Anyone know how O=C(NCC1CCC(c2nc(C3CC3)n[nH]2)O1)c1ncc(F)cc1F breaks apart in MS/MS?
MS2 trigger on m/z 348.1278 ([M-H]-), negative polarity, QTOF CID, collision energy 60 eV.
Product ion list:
148.088 100 C8H10N3-
74.004 57
147.080 16
121.064 9
114.016 7 C5H2F2N-
136.031 6
108.057 5 C5H6N3-
134.072 4 C7H8N3-
94.010 4 C5HFN-
136.051 3 C6H6N3O-
122.071 3 C6H8N3-
151.031 3 C7H4FN2O-
96.026 3
